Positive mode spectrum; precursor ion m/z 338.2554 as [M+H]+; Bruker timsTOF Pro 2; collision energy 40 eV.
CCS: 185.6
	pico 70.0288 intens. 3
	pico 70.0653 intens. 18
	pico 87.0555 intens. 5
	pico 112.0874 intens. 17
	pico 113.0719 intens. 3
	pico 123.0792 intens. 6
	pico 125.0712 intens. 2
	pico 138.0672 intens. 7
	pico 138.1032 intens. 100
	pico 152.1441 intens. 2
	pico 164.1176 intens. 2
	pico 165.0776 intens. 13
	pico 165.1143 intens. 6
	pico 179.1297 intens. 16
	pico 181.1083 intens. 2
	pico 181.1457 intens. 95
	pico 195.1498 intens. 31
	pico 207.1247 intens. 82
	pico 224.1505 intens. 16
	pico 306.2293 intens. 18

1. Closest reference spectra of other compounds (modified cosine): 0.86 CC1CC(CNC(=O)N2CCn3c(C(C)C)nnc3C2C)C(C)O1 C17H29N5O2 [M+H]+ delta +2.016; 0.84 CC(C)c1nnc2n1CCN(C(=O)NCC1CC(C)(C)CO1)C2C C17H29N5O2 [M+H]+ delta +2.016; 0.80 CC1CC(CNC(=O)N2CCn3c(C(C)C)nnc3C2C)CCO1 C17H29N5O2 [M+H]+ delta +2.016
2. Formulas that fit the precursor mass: C17H31N5O2 (+1.0 ppm), C16H36ClN3O2 (-4.4 ppm), C14H35N5O2S (-9.0 ppm); 10 CHNOPSFCl formulas within 10 ppm
3. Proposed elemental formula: C17H31N5O2
4. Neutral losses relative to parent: CH4O (methanol) to 306.2293
5. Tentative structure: C(CC)(CC)(CNC(=O)N1CCn2c(C(C)C)nnc2C1C)OC
6. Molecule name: N-(2-ethyl-2-methoxybutyl)-8-methyl-3-(propan-2-yl)-5H,6H,7H,8H-[1,2,4]triazolo[4,3-a]pyrazine-7-carboxamide
